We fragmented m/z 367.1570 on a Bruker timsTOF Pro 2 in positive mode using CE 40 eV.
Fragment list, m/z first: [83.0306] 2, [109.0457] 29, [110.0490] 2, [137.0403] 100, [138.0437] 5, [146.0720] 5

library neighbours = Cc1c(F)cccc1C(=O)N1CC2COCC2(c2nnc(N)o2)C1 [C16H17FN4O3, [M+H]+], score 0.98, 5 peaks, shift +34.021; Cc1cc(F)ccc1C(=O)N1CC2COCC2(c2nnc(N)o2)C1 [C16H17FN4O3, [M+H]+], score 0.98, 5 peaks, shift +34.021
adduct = [M+H]+
neutral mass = 366.1492
formula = C20H19FN4O2
diagnostic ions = 109.0457 = fluorobenzyl
smiles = Cc1c(F)cccc1C(=O)N1CCOCC1c1ncnn1-c1ccccc1
